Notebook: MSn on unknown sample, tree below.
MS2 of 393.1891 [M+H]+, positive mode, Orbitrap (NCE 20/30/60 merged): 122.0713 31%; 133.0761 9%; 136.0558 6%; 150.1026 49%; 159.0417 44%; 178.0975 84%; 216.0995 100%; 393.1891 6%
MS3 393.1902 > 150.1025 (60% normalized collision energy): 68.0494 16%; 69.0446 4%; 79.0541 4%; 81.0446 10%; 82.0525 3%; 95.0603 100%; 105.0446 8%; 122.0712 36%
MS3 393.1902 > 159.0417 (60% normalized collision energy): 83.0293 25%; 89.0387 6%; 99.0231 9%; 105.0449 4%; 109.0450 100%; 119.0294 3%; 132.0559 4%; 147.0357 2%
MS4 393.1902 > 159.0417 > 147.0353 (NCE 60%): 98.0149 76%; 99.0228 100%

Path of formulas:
C20H24F3N4O+ -(C12H12F3NO)-> C8H12N3+
C20H24F3N4O+ -(C12H18N4O)-> C8H6F3+
{"formula": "C20H23F3N4O", "smiles": "NCC1CCCn2ncc(C(=O)N(Cc3ccccc3C(F)(F)F)C3CC3)c21"}
